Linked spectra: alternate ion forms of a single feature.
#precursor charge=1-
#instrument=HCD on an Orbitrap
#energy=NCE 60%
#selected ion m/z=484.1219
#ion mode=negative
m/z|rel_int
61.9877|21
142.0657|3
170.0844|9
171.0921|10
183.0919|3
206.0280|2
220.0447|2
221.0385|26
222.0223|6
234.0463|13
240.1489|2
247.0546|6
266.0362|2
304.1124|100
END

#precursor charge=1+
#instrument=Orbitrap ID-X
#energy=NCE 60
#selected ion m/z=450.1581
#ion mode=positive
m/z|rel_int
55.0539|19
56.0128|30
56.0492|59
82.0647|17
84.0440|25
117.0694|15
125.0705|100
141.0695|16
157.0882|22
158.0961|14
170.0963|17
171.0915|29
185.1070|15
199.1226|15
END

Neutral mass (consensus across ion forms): 449.1525 from 484.1219 as [M+Cl]-, 449.1508 from 450.1581 as [M+H]+
{"formula": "C23H23N5O3S", "fragments": "from the [M+Cl]- precursor, 304.1124 C15H18N3O2S-, 247.0546 C12H11N2O2S-, 221.0385 C10H9N2O2S-", "smiles": "CC1=C(c2ccccc2)S(=O)(=O)N=C1N1CCCN(C(=O)Nc2cccc(C#N)c2)CC1", "name": "N-(3-CYANOPHENYL)-4-(4-METHYL-1,1-DIOXIDO-5-PHENYL-3-ISOTHIAZOLYL)-1,4-DIAZEPANE-1-CARBOXAMIDE"}
